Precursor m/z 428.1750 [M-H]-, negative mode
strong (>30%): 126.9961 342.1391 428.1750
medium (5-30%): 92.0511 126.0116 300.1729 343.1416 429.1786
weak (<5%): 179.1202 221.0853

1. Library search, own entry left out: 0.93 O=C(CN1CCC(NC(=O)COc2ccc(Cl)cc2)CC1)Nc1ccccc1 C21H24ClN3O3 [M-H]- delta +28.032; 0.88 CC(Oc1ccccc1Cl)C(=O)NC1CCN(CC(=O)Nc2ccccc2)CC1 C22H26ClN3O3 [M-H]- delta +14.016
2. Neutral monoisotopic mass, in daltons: 429.1819
3. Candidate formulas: C23H28ClN3O3 (+0.8 ppm), C24H23N5O3 (+5.1 ppm), C16H33ClN3O6P (+6.4 ppm); 131 CHNOPSFCl formulas within 10 ppm
4. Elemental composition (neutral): C23H28ClN3O3
5. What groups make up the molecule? amide; tertiary amine; benzene ring; piperidine; aryl chloride
6. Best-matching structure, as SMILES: CC(C)(Oc1ccc(Cl)cc1)C(=O)NC1CCN(CC(=O)Nc2ccccc2)CC1
7. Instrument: Bruker timsTOF Pro 2
8. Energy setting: stepped 20/40/60 eV
9. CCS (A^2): 203.1
